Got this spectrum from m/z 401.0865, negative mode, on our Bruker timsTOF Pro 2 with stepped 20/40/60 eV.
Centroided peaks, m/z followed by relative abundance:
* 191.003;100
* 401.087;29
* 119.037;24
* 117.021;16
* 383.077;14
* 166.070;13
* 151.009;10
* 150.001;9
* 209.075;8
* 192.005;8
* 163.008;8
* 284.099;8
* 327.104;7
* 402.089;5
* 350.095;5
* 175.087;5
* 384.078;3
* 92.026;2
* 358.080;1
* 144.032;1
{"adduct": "[M-H]-", "neutral_mass": "402.0933", "candidate_formulas": "C17H18N6O2S2 (+1.3 ppm), C16H20ClFN4O3S (+2.3 ppm), C21H14N4O5 (-6.6 ppm), C15H18N2O11 (+6.8 ppm), C11H22F4N2O5S2 (+7.8 ppm); 220 CHNOPSFCl formulas within 10 ppm", "formula": "C17H18N6O2S2", "smiles": "CC1CCc2c(sc(NC(=O)CSc3ncnc4[nH]cnc34)c2C(N)=O)C1"}
